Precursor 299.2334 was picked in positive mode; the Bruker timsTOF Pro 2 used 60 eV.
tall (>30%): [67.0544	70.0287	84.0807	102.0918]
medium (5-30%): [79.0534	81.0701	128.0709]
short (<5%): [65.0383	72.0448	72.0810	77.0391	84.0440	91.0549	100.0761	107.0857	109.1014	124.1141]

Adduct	[M+H]+
Neutral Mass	298.2256
Precursor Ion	C16H31N2O3+
Fragments	128.0709 C6H10NO2+; 102.0918 C5H12NO+; 84.0807 C5H10N+; 70.0287 C3H4NO+; 67.0544 C5H7+
Diagnostic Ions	100.0761 = methylene-morpholinium
Formula	C16H30N2O3
Rdbe	3
Groups	urea, morpholine
Smiles	CCOC(CCNC(=O)N1CCOC(C)C1)C1CCCC1
